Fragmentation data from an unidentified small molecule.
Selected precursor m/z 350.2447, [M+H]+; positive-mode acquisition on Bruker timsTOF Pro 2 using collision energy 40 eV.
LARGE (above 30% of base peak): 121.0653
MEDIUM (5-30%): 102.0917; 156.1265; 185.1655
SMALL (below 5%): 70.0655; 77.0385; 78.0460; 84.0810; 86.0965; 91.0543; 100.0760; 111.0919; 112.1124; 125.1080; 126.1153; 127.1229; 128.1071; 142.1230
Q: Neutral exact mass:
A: 349.2365
Q: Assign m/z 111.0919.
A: C6H11N2+
Q: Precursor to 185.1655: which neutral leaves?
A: C9H11NO2
Q: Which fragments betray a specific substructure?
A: 121.0653 = methoxybenzyl; 91.0543 = benzyl/tropylium
Q: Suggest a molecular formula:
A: C19H31N3O3
Q: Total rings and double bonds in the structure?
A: 6
Q: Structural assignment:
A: C(C)C1CN(CC(=O)NCc2ccc(OC)cc2)CCN1CC(C)O
